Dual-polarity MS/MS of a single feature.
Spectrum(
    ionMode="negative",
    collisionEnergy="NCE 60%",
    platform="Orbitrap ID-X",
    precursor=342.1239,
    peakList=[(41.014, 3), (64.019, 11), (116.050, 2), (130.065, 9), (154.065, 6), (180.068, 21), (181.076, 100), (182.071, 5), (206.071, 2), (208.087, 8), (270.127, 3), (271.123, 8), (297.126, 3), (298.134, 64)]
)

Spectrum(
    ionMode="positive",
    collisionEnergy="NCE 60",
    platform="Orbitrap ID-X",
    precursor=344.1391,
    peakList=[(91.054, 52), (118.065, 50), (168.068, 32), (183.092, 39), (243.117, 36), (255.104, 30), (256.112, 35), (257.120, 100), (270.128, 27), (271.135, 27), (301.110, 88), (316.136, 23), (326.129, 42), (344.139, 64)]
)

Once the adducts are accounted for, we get 343.1312 from 342.1239 as [M-H]-, 343.1318 from 344.1391 as [M+H]+.
1. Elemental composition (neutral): C21H17N3O2
2. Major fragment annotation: from the [M-H]- precursor, 298.134 C20H16N3-, 208.087 C13H10N3-
3. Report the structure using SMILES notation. Cc1ccc(-c2cc(C(=O)O)c3c(-c4ccc(C)cc4)[nH]nc3n2)cc1
